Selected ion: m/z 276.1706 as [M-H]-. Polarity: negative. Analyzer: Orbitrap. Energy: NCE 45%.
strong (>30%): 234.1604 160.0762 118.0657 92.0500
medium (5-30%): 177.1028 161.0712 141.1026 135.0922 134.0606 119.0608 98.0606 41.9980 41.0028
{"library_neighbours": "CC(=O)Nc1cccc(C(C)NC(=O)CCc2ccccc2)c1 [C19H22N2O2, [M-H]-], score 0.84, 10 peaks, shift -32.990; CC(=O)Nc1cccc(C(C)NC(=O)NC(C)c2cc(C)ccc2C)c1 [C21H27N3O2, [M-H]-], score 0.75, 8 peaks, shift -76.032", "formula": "C15H23N3O2", "diagnostic_ions": "41.9980 = cyanate", "groups": "amide; secondary amine; benzene ring", "smiles": "CNCCCC(=O)NC(C)c1cccc(NC(C)=O)c1"}
